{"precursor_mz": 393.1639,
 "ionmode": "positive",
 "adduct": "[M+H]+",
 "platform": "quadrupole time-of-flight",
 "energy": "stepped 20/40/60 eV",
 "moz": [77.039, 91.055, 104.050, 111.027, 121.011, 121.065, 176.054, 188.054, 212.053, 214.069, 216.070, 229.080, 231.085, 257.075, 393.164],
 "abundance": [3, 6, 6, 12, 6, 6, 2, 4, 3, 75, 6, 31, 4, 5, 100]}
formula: C23H24N2O2S
groups: amide; methoxy; benzene ring; thiazole
smiles: COc1ccccc1CCC(=O)NC1CCCc2nc(-c3ccccc3)sc21
name: 3-(2-methoxyphenyl)-N-(2-phenyl-4,5,6,7-tetrahydro-1,3-benzothiazol-7-yl)propanamide
